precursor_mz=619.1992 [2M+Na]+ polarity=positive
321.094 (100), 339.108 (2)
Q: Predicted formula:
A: C13H13F3N4O
Q: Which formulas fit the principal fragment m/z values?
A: 321.094 C13H13F3N4NaO+
Q: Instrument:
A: Bruker timsTOF Pro 2
Q: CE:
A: 20 eV
Q: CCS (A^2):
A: 236.1
